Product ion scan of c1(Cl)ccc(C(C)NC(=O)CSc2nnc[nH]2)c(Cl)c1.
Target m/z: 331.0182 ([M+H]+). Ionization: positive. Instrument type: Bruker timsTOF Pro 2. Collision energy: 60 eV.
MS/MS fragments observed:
STRONG (over 30%): m/z 101.0392 [C8H5+] 102.0469 [C8H6+] 114.0125 [C3H4N3S+] 137.0156 [C8H6Cl+]
MEDIUM (5 to 30%): m/z 75.0237 [C6H3+] 129.0450 172.9922 [C8H7Cl2+]
WEAK (up to 5%): m/z 70.0410 [C2H4N3+] 74.0161 [C6H2+] 111.0004 [C6H4Cl+]
